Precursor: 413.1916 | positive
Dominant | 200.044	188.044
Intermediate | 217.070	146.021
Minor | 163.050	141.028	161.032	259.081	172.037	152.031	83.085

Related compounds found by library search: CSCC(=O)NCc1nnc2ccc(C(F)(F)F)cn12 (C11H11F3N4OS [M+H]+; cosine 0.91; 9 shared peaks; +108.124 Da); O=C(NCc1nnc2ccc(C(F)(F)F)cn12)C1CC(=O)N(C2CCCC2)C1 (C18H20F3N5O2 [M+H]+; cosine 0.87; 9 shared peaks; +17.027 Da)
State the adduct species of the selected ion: [M+H]+
Deduce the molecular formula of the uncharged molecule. C18H23F3N6O2
Any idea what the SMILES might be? O=C(CCNC(=O)NC1CCCCC1)NCc1nnc2ccc(C(F)(F)F)cn12
Compound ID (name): 3-[(cyclohexylcarbamoyl)amino]-N-{[6-(trifluoromethyl)-[1,2,4]triazolo[4,3-a]pyridin-3-yl]methyl}propanamide
Instrument: Bruker timsTOF Pro 2
Energy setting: 60 eV
Collision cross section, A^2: 196.8
